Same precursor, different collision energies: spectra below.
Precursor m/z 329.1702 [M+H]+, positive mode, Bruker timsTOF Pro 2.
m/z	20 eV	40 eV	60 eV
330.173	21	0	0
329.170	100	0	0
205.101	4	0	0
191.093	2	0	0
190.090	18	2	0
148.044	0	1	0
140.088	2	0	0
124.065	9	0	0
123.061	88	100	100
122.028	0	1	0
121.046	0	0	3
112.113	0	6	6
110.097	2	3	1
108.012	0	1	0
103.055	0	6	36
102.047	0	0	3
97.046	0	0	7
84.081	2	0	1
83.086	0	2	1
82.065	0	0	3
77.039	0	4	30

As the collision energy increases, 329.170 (C16H26FN2O2S+) gives way to 123.061 (C8H8F+) as the dominant ion.
{"fragments": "190.090 C8H16NO2S+, 123.061 C8H8F+, 77.039 C6H5+", "formula": "C16H25FN2O2S", "smiles": "CCC1CN(S(C)(=O)=O)CCC1NCc1ccc(C)c(F)c1"}
